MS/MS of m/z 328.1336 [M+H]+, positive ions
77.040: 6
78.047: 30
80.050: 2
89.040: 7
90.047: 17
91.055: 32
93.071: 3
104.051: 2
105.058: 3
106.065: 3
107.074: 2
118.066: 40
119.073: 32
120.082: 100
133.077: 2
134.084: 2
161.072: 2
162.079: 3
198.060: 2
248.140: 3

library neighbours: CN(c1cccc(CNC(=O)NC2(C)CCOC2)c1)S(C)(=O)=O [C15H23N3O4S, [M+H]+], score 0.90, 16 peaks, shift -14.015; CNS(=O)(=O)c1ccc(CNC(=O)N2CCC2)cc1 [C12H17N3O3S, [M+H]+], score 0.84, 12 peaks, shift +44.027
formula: C14H21N3O4S
diagnostic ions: 91.055 = benzyl/tropylium; 77.040 = phenyl
rdbe: 6
name: 1-{[3-(N-methylmethanesulfonamido)phenyl]methyl}-3-(3-methyloxetan-3-yl)urea
smiles: CN(c1cccc(CNC(=O)NC2(C)COC2)c1)S(C)(=O)=O
instrument: Bruker timsTOF Pro 2
collision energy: 60 eV
ccs: 168.1
